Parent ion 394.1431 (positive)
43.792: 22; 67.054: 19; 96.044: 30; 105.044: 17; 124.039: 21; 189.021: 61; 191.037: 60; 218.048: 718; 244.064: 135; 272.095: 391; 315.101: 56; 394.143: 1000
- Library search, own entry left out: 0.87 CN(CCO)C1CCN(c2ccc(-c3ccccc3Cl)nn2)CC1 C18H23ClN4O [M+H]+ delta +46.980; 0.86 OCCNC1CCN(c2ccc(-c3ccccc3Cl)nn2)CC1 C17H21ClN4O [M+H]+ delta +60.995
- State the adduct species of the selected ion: [M+H]+
- Neutral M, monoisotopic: 393.1356
- Formulas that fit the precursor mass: C21H20ClN5O (+0.5 ppm), C11H29ClN5O4PS (-2.1 ppm), C13H18F3N7O4 (-3.6 ppm), C20H25Cl2N3O (-4.2 ppm), C23H20FNO4 (-4.6 ppm); 69 CHNOPSFCl formulas within 5 ppm
- Which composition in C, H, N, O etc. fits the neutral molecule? C21H20ClN5O
- Main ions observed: 272.095 C15H15ClN3+; 244.064 C13H11ClN3+; 218.048 C11H9ClN3+; 191.037 C10H8ClN2+; 189.021 C10H6ClN2+
- Structure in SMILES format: O=C(NC1CCN(c2ccc(-c3ccccc3Cl)nn2)CC1)c1ccccn1
- What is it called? N-{1-[6-(2-chlorophenyl)pyridazin-3-yl]piperidin-4-yl}pyridine-2-carboxamide
- Which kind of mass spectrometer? Orbitrap ID-X
- Energy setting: merged NCE 20/45/60
